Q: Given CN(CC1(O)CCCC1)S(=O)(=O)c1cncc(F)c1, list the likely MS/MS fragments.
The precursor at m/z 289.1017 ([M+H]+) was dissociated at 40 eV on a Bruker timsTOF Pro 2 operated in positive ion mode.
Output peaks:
strong (>30%): 96.0245 [C5H3FN+] 98.0402 [C5H5FN+] 162.0022 [C5H5FNO2S+] 114.0352 191.0291 [C6H8FN2O2S+] 110.0966 [C7H12N+]
medium (5-30%): 81.0699 [C6H9+] 79.0546 [C6H7+] 203.0286 [C7H8FN2O2S+] 159.9870 [C5H3FNO2S+] 128.1071 [C7H14NO+] 86.0399
